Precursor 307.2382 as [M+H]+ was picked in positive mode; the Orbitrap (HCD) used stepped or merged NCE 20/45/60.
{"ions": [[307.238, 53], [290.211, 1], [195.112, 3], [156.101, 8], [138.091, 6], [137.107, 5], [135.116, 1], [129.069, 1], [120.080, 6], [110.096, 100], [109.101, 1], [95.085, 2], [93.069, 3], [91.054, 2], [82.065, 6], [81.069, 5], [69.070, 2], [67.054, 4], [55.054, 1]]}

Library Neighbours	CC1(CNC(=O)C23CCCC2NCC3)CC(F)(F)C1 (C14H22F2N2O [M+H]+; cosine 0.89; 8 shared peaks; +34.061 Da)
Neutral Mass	306.2307
Formula	C18H30N2O2
Fragments	138.091 C8H12NO+, 137.107 C8H13N2+, 120.080 C8H10N+, 110.096 C7H12N+, 82.065 C5H8N+
Smiles	C1CC2(C(=O)NC3CCC4(CCOCC4)CC3)CCCC2N1
